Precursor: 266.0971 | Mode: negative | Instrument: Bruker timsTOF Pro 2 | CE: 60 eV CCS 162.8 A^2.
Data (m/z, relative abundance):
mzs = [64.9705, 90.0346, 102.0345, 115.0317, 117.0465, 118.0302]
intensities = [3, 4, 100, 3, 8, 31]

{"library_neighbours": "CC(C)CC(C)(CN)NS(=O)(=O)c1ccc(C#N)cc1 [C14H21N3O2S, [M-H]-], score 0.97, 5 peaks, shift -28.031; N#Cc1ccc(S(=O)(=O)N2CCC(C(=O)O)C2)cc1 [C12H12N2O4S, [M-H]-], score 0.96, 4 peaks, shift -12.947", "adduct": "[M-H]-", "formula": "C12H17N3O2S", "precursor_ion": "C12H16N3O2S-", "rdbe": "6", "smiles": "C(#N)c1ccc(S(=O)(=O)NCC(N)CCC)cc1"}
